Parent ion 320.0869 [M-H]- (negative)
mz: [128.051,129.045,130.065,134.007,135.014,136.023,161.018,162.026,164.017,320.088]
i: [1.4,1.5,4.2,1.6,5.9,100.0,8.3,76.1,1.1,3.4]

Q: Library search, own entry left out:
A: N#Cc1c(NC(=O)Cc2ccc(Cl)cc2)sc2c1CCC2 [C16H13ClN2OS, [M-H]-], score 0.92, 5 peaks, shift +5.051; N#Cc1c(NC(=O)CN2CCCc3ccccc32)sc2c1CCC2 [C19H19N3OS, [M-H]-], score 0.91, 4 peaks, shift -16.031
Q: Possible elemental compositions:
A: C18H15N3OS (+1.8 ppm), C8H13F2N9OS (+3.1 ppm), C12H20ClN3O3S (+8.7 ppm), C9H18F3N3O4S (-8.8 ppm); 61 CHNOPSFCl formulas within 10 ppm
Q: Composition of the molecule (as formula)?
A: C18H15N3OS
Q: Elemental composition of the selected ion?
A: C18H14N3OS-
Q: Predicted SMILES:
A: N#Cc1c(NC(=O)Cc2c[nH]c3ccccc23)sc2c1CCC2
Q: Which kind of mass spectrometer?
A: Bruker timsTOF Pro 2
Q: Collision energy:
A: 40 eV
Q: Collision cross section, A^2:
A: 182.9
